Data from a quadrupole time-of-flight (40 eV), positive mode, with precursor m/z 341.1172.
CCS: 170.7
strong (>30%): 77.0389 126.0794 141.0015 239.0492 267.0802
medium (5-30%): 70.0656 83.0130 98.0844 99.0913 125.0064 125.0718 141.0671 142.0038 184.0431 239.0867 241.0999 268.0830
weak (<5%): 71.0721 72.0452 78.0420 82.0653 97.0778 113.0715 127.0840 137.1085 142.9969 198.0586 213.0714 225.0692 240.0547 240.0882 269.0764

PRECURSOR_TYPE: [M+H]+. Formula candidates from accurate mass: C11H16F4N6S (+1.7 ppm), C15H20N2O5S (+1.9 ppm), C13H23ClFN2O3P (-5.8 ppm), C14H21N4O2PS (-6.9 ppm); 83 CHNOPSFCl formulas within 10 ppm. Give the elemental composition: C15H20N2O5S. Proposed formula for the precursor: C15H21N2O5S+. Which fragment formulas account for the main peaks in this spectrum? 267.0802 C12H15N2O3S+; 239.0492 C10H11N2O3S+; 141.0015 C6H5O2S+; 126.0794 C6H10N2O+; 77.0389 C6H5+. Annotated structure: CC(C(=O)O)C(=O)N1CCCN(S(=O)(=O)c2ccccc2)CC1. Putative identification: 3-[4-(benzenesulfonyl)-1,4-diazepan-1-yl]-2-methyl-3-oxopropanoic acid.
